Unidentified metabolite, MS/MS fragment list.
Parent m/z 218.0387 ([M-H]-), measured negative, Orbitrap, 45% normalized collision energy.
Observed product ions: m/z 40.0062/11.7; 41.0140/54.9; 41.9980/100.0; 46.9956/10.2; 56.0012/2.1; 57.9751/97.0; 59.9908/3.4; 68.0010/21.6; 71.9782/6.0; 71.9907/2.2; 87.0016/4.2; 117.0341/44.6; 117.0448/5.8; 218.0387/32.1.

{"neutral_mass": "219.0466", "precursor_ion": "C10H8N3OS-", "fragments": "46.9956 CH3S-, 41.9980 CNO-", "diagnostic_ions": "41.9980 = cyanate", "formula": "C10H9N3OS", "rdbe": "8", "groups": "thioether, benzene ring", "smiles": "CSc1nc(=O)c(-c2ccccc2)n[nH]1"}
